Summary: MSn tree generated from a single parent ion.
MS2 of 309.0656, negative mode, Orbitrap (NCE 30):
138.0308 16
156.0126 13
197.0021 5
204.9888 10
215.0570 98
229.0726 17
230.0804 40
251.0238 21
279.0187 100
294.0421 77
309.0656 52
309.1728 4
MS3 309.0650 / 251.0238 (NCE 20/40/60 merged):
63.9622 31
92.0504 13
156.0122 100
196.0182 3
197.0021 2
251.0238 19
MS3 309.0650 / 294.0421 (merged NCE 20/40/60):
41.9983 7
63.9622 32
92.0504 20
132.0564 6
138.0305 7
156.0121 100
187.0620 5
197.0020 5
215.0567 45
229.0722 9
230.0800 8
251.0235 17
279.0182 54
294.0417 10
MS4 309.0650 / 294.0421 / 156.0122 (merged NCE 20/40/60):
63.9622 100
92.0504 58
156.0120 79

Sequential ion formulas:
C12H13N4O4S-, minus C3H6O gives C9H7N4O3S-
C12H13N4O4S-, minus CH3 gives C11H10N4O4S-, minus C5H4N3O2 gives C6H6NO2S-
Question: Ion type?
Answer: [M-H]-
Question: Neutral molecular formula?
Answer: C12H14N4O4S
Question: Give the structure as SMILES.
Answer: COc1ncnc(NS(=O)(=O)c2ccc(N)cc2)c1OC
Question: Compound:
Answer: Sulfadoxine
